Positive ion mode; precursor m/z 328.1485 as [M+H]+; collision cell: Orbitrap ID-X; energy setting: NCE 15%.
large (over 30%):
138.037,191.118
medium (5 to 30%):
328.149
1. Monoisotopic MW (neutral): 327.1405
2. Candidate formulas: C18H21N3OS (+2.1 ppm), C8H19F2N9OS (+3.3 ppm), C8H22FN9S2 (-3.5 ppm); 19 CHNOPSFCl formulas within 5 ppm
3. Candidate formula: C18H21N3OS
4. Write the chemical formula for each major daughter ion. 191.118 C11H15N2O+; 138.037 C7H8NS+
5. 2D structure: O=C1CN(Cc2nc3c(s2)CCC3)CCN1Cc1ccccc1
